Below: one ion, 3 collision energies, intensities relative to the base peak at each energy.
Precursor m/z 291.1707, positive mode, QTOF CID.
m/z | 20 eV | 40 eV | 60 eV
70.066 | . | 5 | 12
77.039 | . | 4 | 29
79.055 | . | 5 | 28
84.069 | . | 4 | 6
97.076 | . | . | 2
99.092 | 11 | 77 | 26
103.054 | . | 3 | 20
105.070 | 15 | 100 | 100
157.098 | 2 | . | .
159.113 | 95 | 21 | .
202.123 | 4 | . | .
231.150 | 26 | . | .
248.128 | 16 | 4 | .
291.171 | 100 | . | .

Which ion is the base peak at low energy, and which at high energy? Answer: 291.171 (C16H23N2O3+) and 105.070 (C8H9+), respectively.
ADDUCT	[M+H]+
FRAGMENTS	248.128 C14H18NO3+; 231.150 C14H19N2O+; 159.113 C7H15N2O2+; 105.070 C8H9+; 103.054 C8H7+; 99.092 C5H11N2+; 79.055 C6H7+; 77.039 C6H5+
FORMULA	C16H22N2O3
SMILES	Cc1ccccc1CC(=O)N1CCN(CCC(=O)O)CC1
